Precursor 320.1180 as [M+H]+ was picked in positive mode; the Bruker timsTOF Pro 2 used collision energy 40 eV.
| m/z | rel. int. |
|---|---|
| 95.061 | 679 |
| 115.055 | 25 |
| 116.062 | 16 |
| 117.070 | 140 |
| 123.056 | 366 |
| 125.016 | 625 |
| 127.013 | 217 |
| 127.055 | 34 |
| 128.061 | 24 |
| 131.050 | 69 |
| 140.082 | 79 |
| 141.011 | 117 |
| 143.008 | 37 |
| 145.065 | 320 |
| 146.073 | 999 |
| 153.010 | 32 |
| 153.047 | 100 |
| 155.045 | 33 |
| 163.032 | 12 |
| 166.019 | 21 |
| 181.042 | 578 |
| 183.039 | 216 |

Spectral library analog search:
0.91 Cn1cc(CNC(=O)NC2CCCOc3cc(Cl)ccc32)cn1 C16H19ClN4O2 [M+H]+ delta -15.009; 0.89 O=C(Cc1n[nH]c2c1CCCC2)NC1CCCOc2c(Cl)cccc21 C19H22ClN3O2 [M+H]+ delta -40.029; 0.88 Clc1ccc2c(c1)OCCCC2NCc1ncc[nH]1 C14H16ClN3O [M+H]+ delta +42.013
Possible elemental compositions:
C9H20F3N5S2 (-1.6 ppm), C12H19FN3O4P (+3.1 ppm), C16H18ClN3O2 (+6.2 ppm), C10H23ClFN3O3S (-8.0 ppm); 52 CHNOPSFCl formulas within 10 ppm
Predicted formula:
C16H18ClN3O2
Do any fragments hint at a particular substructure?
125.016 = chlorobenzyl
Inferred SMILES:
C1COc2cc(Cl)ccc2C(NC(=O)Cc2cc(C)[nH]n2)C1
